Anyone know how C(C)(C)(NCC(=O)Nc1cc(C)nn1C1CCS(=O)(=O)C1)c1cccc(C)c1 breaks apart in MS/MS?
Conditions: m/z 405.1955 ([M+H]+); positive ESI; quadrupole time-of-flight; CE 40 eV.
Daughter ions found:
- S over 30%: 105.0706,133.1018 [C10H13+]
- M 5 to 30%: 98.0718 [C4H8N3+],216.0813,273.1029
- W up to 5%: 93.0705 [C7H9+],155.0935 [C6H11N4O+],228.0808
Ion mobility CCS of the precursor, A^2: 200.7
